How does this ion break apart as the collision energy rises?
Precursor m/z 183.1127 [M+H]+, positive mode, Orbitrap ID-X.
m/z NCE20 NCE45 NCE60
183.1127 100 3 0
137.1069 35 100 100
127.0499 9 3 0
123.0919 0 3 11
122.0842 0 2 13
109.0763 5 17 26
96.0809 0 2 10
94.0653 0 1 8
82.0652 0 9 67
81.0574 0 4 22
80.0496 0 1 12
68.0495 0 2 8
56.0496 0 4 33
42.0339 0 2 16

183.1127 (C9H15N2O2+) rules the low-energy spectrum, and 137.1069 (C8H13N2+) rules the high-energy one.
1. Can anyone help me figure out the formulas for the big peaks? 137.1069 C8H13N2+, 123.0919 C7H11N2+, 122.0842 C7H10N2+, 109.0763 C6H9N2+, 80.0496 C5H6N+
2. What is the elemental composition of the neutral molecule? C9H14N2O2
3. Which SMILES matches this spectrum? Cc1nn(C)c(C)c1C(C)C(=O)O
